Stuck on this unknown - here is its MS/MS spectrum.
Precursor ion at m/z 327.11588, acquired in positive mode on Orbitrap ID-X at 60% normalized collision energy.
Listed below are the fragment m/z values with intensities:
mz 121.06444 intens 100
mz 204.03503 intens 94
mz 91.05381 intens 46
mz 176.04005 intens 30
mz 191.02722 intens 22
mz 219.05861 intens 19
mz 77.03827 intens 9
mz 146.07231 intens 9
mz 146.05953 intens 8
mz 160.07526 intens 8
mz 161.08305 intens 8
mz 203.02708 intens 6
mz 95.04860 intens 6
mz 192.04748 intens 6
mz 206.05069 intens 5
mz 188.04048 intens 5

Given [M+H]+, one obtains M = 327.11588 - 1.0073 = 326.1086 Da.
Accurate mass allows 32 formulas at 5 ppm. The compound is C18H18N2O2S (-0.9 ppm, 11 rings plus double bonds).
Reading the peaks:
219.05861 C11H11N2OS+, loss of C7H8O
204.03503 C10H8N2OS+, loss of C8H11O
203.02708 C10H7N2OS+, loss of C8H12O
191.02722 C9H7N2OS+, loss of C9H12O
176.04005 C9H8N2S+, loss of C9H11O2
121.06444 C8H9O+, loss of C10H10N2OS
95.04860 C6H7O+, loss of C12H12N2OS
91.05381 C7H7+, loss of C11H12N2O2S; benzyl/tropylium
77.03827 C6H5+, loss of C12H14N2O2S; phenyl
Which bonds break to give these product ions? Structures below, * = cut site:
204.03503 *c1csc(Nc2ccc(OC)cc2)n1
203.02708 *c1csc(Nc2ccc(OC)cc2)n1
191.02722 *Oc1ccc(Nc2nc(*)cs2)cc1
176.04005 *c1ccc(Nc2nc(*)cs2)cc1
Correct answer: c1cc(OC)ccc1Nc1nc(Cc2cccc(OC)c2)cs1 with formula C18H18N2O2S
Isomers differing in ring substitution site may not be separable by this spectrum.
